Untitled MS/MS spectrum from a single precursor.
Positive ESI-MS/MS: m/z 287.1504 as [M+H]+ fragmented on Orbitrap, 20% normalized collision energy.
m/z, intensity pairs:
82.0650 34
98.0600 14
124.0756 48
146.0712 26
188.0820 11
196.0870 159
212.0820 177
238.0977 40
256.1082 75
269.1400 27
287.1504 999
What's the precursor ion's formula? C15H19N4O2+. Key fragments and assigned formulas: 256.1082 C14H14N3O2+; 238.0977 C14H12N3O+; 212.0820 C12H10N3O+; 196.0870 C12H10N3+; 124.0756 C7H10NO+. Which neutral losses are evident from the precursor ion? CH5N (methylamine) to 256.1082. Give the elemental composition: C15H18N4O2. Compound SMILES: CNC(=O)CC1CN(c2ncc3ccccc3n2)CC1O. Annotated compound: rac-2-[(3R,4S)-4-hydroxy-1-(quinazolin-2-yl)pyrrolidin-3-yl]-N-methylacetamide.
